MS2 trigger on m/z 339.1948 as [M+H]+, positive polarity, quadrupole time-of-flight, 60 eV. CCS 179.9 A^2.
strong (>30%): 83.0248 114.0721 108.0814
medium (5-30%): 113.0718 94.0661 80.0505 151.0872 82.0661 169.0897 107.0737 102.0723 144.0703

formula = C15H23FN6O2
smiles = C(CC)c1nc(CN(C)CC2CC(F)CN2c2nnc(C)o2)no1
